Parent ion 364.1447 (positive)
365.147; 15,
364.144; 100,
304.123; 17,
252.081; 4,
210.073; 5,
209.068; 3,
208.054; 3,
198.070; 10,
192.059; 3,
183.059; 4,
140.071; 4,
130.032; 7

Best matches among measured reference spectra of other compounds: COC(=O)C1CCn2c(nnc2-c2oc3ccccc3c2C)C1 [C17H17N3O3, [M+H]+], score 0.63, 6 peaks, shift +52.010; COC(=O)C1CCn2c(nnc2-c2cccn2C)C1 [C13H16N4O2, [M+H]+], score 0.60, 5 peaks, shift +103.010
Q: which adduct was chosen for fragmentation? [M+H]+
Assigned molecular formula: C16H21N5O3S
Loss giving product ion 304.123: C2H4O2
What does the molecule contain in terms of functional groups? ester, methoxy, morpholine, thiazole
Structure, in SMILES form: COC(=O)C1CCn2c(nnc2-c2sc(N3CCOCC3)nc2C)C1
Instrument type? Bruker timsTOF Pro 2
Collision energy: 40 eV
Collision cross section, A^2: 189.8
